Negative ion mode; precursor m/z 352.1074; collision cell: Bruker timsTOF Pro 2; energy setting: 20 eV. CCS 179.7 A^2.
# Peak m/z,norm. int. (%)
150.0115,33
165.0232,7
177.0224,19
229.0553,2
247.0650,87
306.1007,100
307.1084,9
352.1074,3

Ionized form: [M+HCOO]-. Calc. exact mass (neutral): 307.1088. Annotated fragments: 306.1007 C15H17ClN3O2-; 247.0650 C13H12ClN2O-; 150.0115 C8H5ClN-. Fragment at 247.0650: C13H12ClN2O-. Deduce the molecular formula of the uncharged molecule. C15H18ClN3O2. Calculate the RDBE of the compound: 8. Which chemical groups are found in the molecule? amide; alcohol; tertiary amine; nitrile; benzene ring; piperidine; aryl chloride. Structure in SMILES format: N#Cc1cc(Cl)ccc1CN1CCCC(O)(CC(N)=O)C1. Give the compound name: 2-{1-[(4-chloro-2-cyanophenyl)methyl]-3-hydroxypiperidin-3-yl}acetamide.
